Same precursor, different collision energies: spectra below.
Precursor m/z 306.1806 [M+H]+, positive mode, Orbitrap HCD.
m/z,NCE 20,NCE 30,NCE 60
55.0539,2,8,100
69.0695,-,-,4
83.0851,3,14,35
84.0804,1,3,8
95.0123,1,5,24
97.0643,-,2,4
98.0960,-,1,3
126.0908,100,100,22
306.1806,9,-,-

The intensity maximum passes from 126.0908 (C7H12NO+) at low energy to 55.0539 (C4H7+) at high energy.
{"fragments": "126.0908 C7H12NO+, 95.0123 C5H3O2+, 83.0851 C6H11+, 55.0539 C4H7+", "formula": "C16H23N3O3", "smiles": "CC1CCN(C(=O)N2CCN(C(=O)c3ccco3)CC2)CC1", "name": "1-(2-furoyl)-4-[(4-methyl-1-piperidinyl)carbonyl]piperazine"}
